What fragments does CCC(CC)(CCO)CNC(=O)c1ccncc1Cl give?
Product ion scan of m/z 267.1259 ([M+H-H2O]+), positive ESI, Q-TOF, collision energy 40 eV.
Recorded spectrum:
major (above 30% of base peak)	111.995 [C5H3ClN+],139.990 [C6H3ClNO+]
moderate (5-30%)	76.019 [C5H2N+],84.984
minor (below 5%)	69.071 [C5H9+],114.010 [C5H5ClN+],157.016 [C6H6ClN2O+]
